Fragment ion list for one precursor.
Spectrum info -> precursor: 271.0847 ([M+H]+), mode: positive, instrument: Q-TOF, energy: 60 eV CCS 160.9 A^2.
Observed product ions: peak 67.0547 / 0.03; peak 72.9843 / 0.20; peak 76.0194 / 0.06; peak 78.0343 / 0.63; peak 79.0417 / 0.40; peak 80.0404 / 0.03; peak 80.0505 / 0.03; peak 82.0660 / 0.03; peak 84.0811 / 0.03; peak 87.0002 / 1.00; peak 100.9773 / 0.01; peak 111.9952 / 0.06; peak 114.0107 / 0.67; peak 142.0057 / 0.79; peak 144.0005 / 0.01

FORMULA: C12H15ClN2O3
SMILES: Cn1cc(Cl)cc1C(=O)N1CCC(C(=O)O)CC1
